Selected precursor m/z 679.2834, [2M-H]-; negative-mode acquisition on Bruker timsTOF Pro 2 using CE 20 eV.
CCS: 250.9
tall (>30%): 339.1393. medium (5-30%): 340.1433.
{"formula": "C16H24N2O4S"}
